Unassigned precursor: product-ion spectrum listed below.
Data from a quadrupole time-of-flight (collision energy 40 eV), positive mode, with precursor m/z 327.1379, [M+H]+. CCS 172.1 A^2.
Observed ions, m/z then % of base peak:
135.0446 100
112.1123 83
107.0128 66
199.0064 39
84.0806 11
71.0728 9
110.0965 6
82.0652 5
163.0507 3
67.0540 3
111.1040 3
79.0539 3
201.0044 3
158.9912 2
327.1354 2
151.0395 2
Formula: C15H22N2O4S
Smiles: CN(C)C1CCCC1NS(=O)(=O)c1cccc2c1OCCO2
